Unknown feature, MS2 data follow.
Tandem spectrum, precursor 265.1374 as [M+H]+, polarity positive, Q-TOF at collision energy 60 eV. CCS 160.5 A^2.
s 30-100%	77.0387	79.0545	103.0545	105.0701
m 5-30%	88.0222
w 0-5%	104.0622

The [M+H]+ assignment implies a neutral mass of 265.1374 - 1.0073 = 264.1301 Da.
Got 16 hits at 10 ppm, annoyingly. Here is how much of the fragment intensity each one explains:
C14H20N2OS +1.9 ppm, 100%
C19H17F -4.9 ppm, 98%
C7H17FN8S +7.7 ppm, 100%
Tie-break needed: C14H20N2OS = C7H17FN8S on fragment coverage. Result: C14H20N2OS (+1.9 ppm, RDBE 6).
Proposed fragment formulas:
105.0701 C8H9+, loss of C6H12N2OS
103.0545 C8H7+, loss of C6H14N2OS
88.0222 C3H6NS+, loss of C11H15NO
79.0545 C6H7+, loss of C8H14N2OS
77.0387 C6H5+, loss of C8H16N2OS; phenyl
Substructures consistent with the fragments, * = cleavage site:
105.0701 *Cc1ccccc1C
103.0545 *Cc1ccccc1C
88.0222 *C1CSCN1
79.0545 *c1ccccc1*
The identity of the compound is N(CC)(Cc1ccccc1C)C(=O)C1CSCN1, formula C14H20N2OS.
